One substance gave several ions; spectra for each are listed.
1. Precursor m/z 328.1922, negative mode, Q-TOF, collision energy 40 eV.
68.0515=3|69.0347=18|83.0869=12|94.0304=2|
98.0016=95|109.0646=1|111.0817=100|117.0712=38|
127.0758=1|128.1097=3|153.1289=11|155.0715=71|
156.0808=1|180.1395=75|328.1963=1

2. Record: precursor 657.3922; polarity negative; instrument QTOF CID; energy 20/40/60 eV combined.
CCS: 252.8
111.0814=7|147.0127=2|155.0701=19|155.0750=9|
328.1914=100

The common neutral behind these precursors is 329.1995 from 328.1922 as [M-H]-, 329.1997 from 657.3922 as [2M-H]-.
FORMULA	C20H27NO3
FRAGMENTS	from the [M-H]- precursor, 180.1395 C11H18NO-, 155.0715 C8H11O3-, 117.0712 C9H9-, 111.0817 C7H11O-, 69.0347 C4H5O-
SMILES	CC(C)CC(CC(=O)O)C(=O)N1CC2CC(c3ccccc3)C2C1
